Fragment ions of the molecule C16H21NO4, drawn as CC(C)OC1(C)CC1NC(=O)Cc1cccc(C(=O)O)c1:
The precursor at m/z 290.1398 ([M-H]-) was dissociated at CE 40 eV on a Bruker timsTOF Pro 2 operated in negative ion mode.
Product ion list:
91.0555[47] 94.0294[6] 116.0497[5]
117.0345[100] 134.0350[2] 135.0452[70]
161.0252[63] 184.0756[3] 204.0671[3]
Collision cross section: 171.2
